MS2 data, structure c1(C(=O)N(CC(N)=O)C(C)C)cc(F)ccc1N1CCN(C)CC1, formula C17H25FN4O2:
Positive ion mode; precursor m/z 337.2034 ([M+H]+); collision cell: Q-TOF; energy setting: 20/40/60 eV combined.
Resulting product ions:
Large: 337.204	221.109	86.060	178.067 | Medium: 203.098	135.049	164.051	150.072	162.072	192.083	148.056	164.087	109.045	149.064	176.086 | Small: 205.114
CCS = 172.2
